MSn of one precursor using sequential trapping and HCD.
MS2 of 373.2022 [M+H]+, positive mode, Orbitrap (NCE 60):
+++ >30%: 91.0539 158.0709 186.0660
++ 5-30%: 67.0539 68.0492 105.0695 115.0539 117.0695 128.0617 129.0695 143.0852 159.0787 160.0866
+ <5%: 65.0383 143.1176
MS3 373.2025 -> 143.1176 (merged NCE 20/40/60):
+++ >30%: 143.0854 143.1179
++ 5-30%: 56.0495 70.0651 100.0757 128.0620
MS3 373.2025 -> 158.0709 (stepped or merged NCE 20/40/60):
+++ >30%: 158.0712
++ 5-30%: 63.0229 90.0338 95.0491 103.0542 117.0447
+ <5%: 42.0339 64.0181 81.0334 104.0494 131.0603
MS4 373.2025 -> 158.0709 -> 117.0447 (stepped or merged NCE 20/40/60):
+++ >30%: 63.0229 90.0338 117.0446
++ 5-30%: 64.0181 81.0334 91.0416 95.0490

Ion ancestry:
C23H25N4O+ -(C14H17NO)-> C9H8N3+ -(C2H3N)-> C7H5N2+
FORMULA: C23H24N4O
SMILES: Cc1nc(-c2ccc(C(=O)N3C4CCC3CC(c3ccccc3)C4)cc2)n[nH]1
